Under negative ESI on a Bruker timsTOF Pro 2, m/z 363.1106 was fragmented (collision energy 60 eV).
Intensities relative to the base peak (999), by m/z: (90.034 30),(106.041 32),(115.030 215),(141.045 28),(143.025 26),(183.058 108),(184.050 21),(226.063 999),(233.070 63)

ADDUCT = [M-H]-
NEUTRAL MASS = 364.1172
FRAGMENTS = 226.063 C12H8N3O2-; 183.058 C11H7N2O-; 115.030 C7H3N2-
FORMULA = C19H16N4O4
GROUPS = amide, nitro, benzene ring, pyrimidine
SMILES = c1(=O)cc(C)nc(-c2cccc(NC(=O)c3cccc(C)c3[N+](=O)[O-])c2)[nH]1
